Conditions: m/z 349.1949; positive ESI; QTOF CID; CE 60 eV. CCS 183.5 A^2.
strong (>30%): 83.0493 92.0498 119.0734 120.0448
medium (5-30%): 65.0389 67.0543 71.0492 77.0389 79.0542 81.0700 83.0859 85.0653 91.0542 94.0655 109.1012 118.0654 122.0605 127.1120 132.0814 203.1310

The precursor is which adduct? [M+H]+. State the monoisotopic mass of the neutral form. 348.1871. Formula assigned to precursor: C19H29N2O2S+. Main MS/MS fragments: 119.0734 C8H9N+, 92.0498 C6H6N+, 83.0493 C5H7O+. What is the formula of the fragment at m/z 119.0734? C8H9N+. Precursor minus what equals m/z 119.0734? C11H20NO2S. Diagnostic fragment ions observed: 77.0389 = phenyl. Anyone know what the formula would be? C19H28N2O2S. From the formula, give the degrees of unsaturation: 7. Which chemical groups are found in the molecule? amide, aniline nitrogen, thioether, benzene ring. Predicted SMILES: CC(CC1CCOCC1)Nc1cccc(C(=O)N2CCSCC2)c1.
